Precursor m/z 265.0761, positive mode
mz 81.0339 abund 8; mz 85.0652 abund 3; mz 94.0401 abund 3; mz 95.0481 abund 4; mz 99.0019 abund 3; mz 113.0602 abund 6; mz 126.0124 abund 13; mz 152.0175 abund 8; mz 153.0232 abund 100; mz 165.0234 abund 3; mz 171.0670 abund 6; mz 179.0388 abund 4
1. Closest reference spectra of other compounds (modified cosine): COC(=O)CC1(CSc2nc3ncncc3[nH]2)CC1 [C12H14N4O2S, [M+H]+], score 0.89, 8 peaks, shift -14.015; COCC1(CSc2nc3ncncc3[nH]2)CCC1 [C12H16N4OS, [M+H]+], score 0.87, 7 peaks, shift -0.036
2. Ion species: [M+H]+
3. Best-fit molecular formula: C11H12N4O2S
4. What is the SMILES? COC(=O)C(Sc1nc2ncncc2[nH]1)C1CC1
5. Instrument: Bruker timsTOF Pro 2
6. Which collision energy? 40 eV
